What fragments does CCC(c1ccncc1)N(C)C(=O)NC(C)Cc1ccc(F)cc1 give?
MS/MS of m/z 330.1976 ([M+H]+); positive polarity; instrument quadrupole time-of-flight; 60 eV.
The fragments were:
{149.108, 26} {147.056, 3} {135.092, 7} {134.084, 3} {122.084, 13} {121.076, 30}
{120.081, 4} {120.069, 5} {119.061, 4} {118.065, 4} {109.046, 23} {108.081, 42}
{107.061, 92} {106.066, 32} {105.045, 13} {93.058, 24} {80.050, 100} {78.035, 3}
{72.082, 3} {70.066, 4}
